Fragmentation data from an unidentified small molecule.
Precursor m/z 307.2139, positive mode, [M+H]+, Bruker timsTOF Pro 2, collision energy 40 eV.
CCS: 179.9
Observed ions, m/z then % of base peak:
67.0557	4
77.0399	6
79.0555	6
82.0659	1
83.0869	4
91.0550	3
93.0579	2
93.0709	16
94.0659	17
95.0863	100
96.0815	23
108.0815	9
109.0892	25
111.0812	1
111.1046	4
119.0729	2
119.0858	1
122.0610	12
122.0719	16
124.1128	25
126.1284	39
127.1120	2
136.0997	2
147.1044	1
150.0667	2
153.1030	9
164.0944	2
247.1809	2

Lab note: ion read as [M+H]+, so M = 307.2139 - 1.0073 = 306.2066 Da.
12 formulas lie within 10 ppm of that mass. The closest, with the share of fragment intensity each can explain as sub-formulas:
C9H26N10S +1.2 ppm, 73%
C16H26N4O2 +3.4 ppm, 86%
C11H24F2N8 -8.4 ppm, 74%
C9H23FN10O +8.5 ppm, 81%
C21H26N2 -9.7 ppm, 74%
Top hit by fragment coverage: C16H26N4O2 [+3.4 ppm, RDBE 6]
Reading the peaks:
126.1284 C8H16N+, loss of C8H11N3O2
124.1128 C8H14N+, loss of C8H13N3O2
109.0892 C7H11N+, loss of C9H16N3O2
96.0815 C6H10N+, loss of C10H17N3O2
95.0863 C7H11+, loss of C9H16N4O2
94.0659 C6H8N+, loss of C10H19N3O2
93.0709 C7H9+, loss of C9H18N4O2
Structural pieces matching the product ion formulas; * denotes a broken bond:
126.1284 *N(C)C1CC(*)(C)C1(C)C
124.1128 *N(C)C1CC(*)(C)C1(C)C
95.0863 *C1CC(*)(C)C1(C)C
93.0709 *C1CC(*)(C)C1(C)C
Best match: c12nn[nH]c1CCC(C(=O)N(C)C1CC(C)(OC)C1(C)C)C2 [C16H26N4O2]
No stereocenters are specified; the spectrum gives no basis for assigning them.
